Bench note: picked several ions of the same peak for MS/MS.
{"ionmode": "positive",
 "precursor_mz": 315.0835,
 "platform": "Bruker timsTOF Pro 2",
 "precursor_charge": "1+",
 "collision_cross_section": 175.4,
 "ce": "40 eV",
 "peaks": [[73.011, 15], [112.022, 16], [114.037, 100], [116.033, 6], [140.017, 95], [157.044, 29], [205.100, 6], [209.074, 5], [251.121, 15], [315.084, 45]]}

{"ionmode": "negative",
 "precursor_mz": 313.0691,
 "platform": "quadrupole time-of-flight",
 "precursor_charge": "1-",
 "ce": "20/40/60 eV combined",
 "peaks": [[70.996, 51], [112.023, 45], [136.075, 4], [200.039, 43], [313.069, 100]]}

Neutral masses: 314.0762 from 315.0835 as [M+H]+, 314.0764 from 313.0691 as [M-H]-.
formula: C13H18N2O3S2
fragments: from the [M+H]+ precursor, 157.044 C6H9N2OS+; 140.017 C6H6NOS+; 114.037 C5H8NS+; 112.022 C5H6NS+; 73.011 C3H5S+
smiles: Cc1nc(C)c(C(=O)NC2CC3CCC(C2)S3(=O)=O)s1
